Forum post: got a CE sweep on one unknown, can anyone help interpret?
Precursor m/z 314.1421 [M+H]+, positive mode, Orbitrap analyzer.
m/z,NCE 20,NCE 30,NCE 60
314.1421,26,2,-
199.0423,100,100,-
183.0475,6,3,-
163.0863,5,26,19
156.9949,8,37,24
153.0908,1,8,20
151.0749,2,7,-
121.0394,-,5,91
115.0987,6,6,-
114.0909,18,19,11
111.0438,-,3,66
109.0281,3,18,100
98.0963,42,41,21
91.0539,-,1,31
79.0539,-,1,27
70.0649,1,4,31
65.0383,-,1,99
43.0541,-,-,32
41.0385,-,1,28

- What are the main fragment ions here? 199.0423 C9H11O3S+; 156.9949 C6H5O3S+; 114.0909 C6H12NO+; 98.0963 C6H12N+; 91.0539 C7H7+; 79.0539 C6H7+; 70.0649 C4H8N+; 65.0383 C5H5+
- Elemental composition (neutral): C15H23NO4S
- What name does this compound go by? 2,6-dimethyl-4-[(4-propoxyphenyl)sulfonyl]morpholine
- Assigned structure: CCCOc1ccc(S(=O)(=O)N2CC(C)OC(C)C2)cc1
